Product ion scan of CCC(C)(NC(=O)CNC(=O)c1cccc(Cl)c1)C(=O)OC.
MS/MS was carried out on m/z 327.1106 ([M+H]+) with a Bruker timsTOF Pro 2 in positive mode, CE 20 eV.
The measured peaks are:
196.016: 161 / 168.024: 122 / 138.995: 257 / 132.102: 826 / 72.081: 1000
CCS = 179.9
